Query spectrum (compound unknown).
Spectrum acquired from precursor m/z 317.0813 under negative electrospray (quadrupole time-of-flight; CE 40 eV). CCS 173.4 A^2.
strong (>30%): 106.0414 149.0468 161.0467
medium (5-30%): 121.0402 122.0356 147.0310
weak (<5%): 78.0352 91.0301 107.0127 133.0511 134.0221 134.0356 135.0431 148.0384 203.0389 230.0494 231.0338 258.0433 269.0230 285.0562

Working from [M-H]-: M = 317.0813 + 1.0073 = 318.0886 Da.
Mass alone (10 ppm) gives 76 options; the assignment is C15H15ClN4O2, error +0.7 ppm, RDBE 10.
Assign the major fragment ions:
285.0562 C14H10ClN4O-, loss of methanol (CH4O)
258.0433 C13H9ClN3O-, loss of C2H5NO
161.0467 C7H5N4O-, loss of C8H9ClO
149.0468 C6H5N4O-, loss of C9H9ClO
147.0310 C6H3N4O-, loss of C9H11ClO
122.0356 C5H4N3O-, loss of C10H10ClNO
106.0414 C5H4N3-, loss of C10H10ClNO2
Structural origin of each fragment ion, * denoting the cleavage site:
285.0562 *C(CNc1ncnc2onc(C)c12)c1ccc(Cl)cc1
161.0467 *CNc1ncnc2onc(C)c12
149.0468 *Nc1ncnc2onc(C)c12
147.0310 *Nc1ncnc2onc(C)c12
The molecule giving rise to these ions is COC(CNc1ncnc2onc(C)c12)c1ccc(Cl)cc1 (C15H15ClN4O2).
